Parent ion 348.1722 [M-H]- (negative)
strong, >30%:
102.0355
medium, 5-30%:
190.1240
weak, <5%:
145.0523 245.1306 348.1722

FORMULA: C21H23N3O2
PRECURSOR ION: C21H22N3O2-
SMILES: CC1CN(Cc2cccc(CNC(=O)c3cccc(C#N)c3)c2)CCO1
INSTRUMENT: Bruker timsTOF Pro 2
COLLISION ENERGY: 40 eV
CCS: 193.5
